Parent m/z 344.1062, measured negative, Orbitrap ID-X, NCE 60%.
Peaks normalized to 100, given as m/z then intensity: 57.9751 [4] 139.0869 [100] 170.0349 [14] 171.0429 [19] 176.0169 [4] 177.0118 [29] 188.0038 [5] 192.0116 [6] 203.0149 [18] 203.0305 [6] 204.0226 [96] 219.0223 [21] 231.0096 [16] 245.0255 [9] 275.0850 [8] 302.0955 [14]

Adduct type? [M-H]-. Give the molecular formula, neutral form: C17H19N3O3S. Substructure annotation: amide, lactam, benzene ring, thiazole. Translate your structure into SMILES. CCC(CC)C(=O)Nc1nc(-c2ccc3c(c2)NC(=O)CO3)cs1.
